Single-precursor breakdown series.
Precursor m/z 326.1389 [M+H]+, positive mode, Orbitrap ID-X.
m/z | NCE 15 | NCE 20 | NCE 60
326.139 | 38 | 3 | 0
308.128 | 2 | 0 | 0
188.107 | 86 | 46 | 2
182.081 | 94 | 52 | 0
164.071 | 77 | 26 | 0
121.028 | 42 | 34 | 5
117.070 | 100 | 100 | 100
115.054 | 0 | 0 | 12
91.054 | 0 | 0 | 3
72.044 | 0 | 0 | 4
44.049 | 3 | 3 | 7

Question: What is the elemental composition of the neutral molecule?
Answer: C19H19NO4
Question: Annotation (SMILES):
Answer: O(CCNC(=O)C1CCc2ccccc21)c1ccc(C(=O)O)cc1
